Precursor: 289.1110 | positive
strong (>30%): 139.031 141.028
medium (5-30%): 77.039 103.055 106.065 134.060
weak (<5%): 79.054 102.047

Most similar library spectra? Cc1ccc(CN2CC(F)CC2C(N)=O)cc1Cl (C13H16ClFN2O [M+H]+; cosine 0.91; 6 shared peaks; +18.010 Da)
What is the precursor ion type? [M+H]+
Which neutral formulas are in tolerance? C11H14F2N4O3 (+1.1 ppm), C16H17ClN2O (+2.7 ppm), C6H15ClF2N8O (+4.1 ppm); 37 CHNOPSFCl formulas within 10 ppm
Write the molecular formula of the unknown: C16H17ClN2O
Which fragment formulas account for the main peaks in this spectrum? 139.031 C8H8Cl+, 134.060 C8H8NO+, 103.055 C8H7+
Functional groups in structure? amide, secondary amine, benzene ring, aryl chloride
Proposed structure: Cc1ccc(CNCc2cccc(C(N)=O)c2)cc1Cl
Instrument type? Bruker timsTOF Pro 2
Energy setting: 40 eV
CCS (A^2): 174.6
